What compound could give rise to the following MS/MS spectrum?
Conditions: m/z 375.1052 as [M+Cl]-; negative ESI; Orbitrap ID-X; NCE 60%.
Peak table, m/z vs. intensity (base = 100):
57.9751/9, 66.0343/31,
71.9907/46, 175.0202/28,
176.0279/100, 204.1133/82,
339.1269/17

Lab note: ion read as [M+Cl]-, so M = 375.1052 - 34.9694 = 340.1358 Da.
Formula: C18H20N4OS, 0.0 ppm, RDBE 11 (one of 30 candidates at 5 ppm).
Taking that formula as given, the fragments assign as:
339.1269 C18H19N4OS-, loss of hydrogen chloride (ClH)
66.0343 C4H4N-, loss of C14H16ClN3OS
In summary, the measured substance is CC(C)CC(C(=O)Nc1nc(-c2cccnc2)cs1)n1cccc1, of composition C18H20N4OS.
